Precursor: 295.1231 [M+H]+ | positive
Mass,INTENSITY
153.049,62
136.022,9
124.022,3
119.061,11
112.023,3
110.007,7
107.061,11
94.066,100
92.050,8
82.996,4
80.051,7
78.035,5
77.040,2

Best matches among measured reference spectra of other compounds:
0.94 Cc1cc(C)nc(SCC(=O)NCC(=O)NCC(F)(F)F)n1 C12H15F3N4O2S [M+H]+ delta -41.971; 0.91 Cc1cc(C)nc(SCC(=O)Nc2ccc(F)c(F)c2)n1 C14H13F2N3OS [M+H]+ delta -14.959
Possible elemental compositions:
C14H24Cl2O2 (+1.7 ppm), C8H13F3N8O (-2.1 ppm), C13H18N4O2S (+2.6 ppm), C15H16F2N2O2 (-7.3 ppm); 32 CHNOPSFCl formulas within 10 ppm
Molecular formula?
C13H18N4O2S
Major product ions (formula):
153.049 C7H9N2S+, 107.061 C6H7N2+, 94.066 C6H8N+
Inferred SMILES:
Cc1cc(C)nc(SCC(=O)N2CCCC2C(N)=O)n1
MS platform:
Bruker timsTOF Pro 2
Collision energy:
60 eV
CCS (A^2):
230.6
